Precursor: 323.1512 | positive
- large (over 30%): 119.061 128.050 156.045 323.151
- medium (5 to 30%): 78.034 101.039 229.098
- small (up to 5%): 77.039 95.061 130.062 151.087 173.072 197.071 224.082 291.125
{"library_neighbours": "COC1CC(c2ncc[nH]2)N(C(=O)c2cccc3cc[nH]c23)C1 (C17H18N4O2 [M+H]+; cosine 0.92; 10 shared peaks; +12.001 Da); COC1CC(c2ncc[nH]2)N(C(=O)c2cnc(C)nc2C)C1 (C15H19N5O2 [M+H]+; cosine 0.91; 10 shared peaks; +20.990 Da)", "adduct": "[M+H]+", "candidate_formulas": "C15H19FN4O3 (-0.6 ppm), C15H27FO2S2 (+0.8 ppm), C18H18N4O2 (+2.9 ppm), C12H23ClN4O4 (+9.7 ppm); 38 CHNOPSFCl formulas within 10 ppm", "formula": "C18H18N4O2", "fragments": "229.098 C13H13N2O2+; 156.045 C10H6NO+; 128.050 C9H6N+; 119.061 C7H7N2+; 95.061 C5H7N2+; 78.034 C5H4N+", "diagnostic_ions": "77.039 = phenyl", "smiles": "c1(C(=O)N2CC(OC)CC2c2ncc[nH]2)ccc2ncccc2c1", "instrument": "Bruker timsTOF Pro 2", "collision_energy": "stepped 20/40/60 eV", "ccs": "179.1"}
